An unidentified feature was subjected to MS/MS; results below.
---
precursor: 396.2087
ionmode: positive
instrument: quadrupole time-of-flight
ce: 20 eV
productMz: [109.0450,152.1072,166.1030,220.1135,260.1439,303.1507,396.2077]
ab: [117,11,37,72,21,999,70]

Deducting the [M+H]+ adduct from the precursor gives 396.2087 - 1.0073 = 395.2014 Da.
Accurate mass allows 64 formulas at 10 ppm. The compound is C23H26FN3O2 (+1.3 ppm, 12 rings plus double bonds).
Fragment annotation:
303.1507 C17H20FN2O2+, loss of C6H7N
220.1135 C13H15FNO+, loss of C10H12N2O
166.1030 C10H13FN+, loss of C13H14N2O2
109.0450 C7H6F+, loss of C16H21N3O2; fluorobenzyl
Parts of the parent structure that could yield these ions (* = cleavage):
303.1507 *C(=O)N1CCC(C(=O)N(Cc2ccc(F)cc2)C2CC2)CC1
166.1030 *N(Cc1ccc(F)cc1)C1CC1
109.0450 *Cc1ccc(F)cc1
Candidate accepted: O=C(Nc1ccccc1)N1CCC(C(=O)N(Cc2ccc(F)cc2)C2CC2)CC1, C23H26FN3O2.
